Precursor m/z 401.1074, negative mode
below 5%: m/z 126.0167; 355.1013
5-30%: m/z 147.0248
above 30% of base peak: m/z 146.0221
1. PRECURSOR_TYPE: [M+HCOO]-
2. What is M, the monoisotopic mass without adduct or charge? 356.1096
3. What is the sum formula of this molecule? C15H15F3N4O3
4. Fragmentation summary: 146.0221 C6H3F3N-
5. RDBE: 9
6. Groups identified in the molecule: amide; pyridine; trifluoromethyl
7. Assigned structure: Cc1noc(C2OCCC2CNC(=O)c2ccncc2C(F)(F)F)n1
8. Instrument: Bruker timsTOF Pro 2
9. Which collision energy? 40 eV
10. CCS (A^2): 270.4
